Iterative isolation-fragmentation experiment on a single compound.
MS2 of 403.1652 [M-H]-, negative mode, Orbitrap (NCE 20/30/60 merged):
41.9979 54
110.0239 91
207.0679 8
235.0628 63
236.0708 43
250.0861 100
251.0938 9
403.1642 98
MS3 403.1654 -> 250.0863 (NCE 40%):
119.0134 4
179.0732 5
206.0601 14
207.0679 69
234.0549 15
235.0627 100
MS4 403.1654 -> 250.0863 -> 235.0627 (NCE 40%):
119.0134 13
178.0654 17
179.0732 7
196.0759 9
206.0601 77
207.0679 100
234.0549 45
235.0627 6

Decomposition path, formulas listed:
C24H23N2O4- -(C8H11NO2)-> C16H12NO2- -(CH3)-> C15H9NO2-
Which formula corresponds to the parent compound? C24H24N2O4. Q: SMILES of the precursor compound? CCOc1ccc(C(CNC(=O)c2ccco2)c2c[nH]c3ccccc23)cc1OC.
